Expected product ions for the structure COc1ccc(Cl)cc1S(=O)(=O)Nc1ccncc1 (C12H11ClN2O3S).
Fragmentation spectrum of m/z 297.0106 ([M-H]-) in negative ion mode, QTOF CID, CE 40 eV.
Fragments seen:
[91.0295:9.4 92.0381:91.3 93.0460:66.4 141.9827:8.2 153.0464:2.1 181.0406:19.0 182.0497:18.8 201.0236:5.2 217.0179:100.0 218.0257:44.6 264.9836:2.6 280.9797:51.5 297.0112:5.4]
CCS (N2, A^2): 159.8
